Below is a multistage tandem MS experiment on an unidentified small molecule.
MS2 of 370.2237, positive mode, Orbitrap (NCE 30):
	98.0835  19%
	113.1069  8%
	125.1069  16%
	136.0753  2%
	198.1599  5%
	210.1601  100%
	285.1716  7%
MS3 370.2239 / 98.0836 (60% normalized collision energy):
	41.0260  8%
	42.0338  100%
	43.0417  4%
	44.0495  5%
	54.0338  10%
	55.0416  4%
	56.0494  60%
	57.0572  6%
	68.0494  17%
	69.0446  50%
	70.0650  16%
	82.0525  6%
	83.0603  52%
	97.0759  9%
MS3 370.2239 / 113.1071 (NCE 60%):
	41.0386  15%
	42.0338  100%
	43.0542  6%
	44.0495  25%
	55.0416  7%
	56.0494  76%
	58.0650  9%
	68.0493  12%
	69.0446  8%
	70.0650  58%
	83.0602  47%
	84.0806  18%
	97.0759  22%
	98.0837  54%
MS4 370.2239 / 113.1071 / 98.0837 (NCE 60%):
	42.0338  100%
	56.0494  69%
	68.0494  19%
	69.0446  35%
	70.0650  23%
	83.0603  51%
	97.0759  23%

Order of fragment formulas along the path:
C20H28N5O2+, minus C15H18N3O2 gives C5H10N2+
C20H28N5O2+, minus C14H15N3O2 gives C6H13N2+, minus CH3 gives C5H10N2+
What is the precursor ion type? [M+H]+
Which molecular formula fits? C20H27N5O2
Compound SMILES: CC(C(=O)NC1CC1)N1CCN(CCc2nc(-c3ccccc3)no2)CC1
